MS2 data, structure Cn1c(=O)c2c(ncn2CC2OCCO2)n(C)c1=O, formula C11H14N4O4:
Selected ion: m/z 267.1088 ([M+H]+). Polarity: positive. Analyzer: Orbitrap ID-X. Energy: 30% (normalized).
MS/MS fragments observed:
181.072 = 100; 87.044 = 59; 267.109 = 30; 43.018 = 23; 124.051 = 5; 223.083 = 4; 184.072 = 3
